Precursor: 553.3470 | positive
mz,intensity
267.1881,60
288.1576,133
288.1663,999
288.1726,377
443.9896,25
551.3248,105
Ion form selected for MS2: [2M+Na]+
Write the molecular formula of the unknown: C14H23N3O2
Instrument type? Bruker timsTOF Pro 2
Collision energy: 40 eV
Collision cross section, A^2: 237.1
